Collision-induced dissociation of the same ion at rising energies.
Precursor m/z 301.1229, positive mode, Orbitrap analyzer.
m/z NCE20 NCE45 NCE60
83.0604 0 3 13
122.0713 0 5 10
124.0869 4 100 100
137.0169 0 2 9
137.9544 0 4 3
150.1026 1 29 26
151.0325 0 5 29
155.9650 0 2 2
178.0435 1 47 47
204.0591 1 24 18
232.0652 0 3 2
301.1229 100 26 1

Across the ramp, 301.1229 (C14H17N6S+) is the base peak at the low end and 124.0869 (C6H10N3+) at the high end.
{"adduct": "[M+H]+", "fragments": "204.0591 C10H10N3S+, 178.0435 C8H8N3S+, 150.1026 C8H12N3+, 124.0869 C6H10N3+, 122.0713 C6H8N3+, 83.0604 C4H7N2+", "formula": "C14H16N6S", "smiles": "Cn1ccnc1N1CCN(c2nc3cnccc3s2)CC1"}
